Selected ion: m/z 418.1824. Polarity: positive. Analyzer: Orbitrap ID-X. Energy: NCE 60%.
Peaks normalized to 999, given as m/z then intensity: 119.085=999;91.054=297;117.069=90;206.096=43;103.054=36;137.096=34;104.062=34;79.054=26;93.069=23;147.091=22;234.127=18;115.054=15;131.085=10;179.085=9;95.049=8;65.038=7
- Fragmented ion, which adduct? [M+H-H2O]+
- what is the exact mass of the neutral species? 435.1868
- Formulas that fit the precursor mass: C26H29NO3S (-2.6 ppm), C18H27F6NO4 (+2.9 ppm), C23H31Cl2N3O (+2.9 ppm), C22H31ClN3O2P (+3.3 ppm), C21H32F3NOS2 (-4.7 ppm); 75 CHNOPSFCl formulas within 5 ppm
- Best-fit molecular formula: C26H29NO3S
- Fragmentation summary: 119.085 C9H11+, 117.069 C9H9+, 91.054 C7H7+
- Functional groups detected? alcohol, sulfonamide, benzene ring, pyrrolidine
- What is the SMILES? Cc1cc(C)c(S(=O)(=O)N2CCCC2C(O)(c2ccccc2)c2ccccc2)c(C)c1
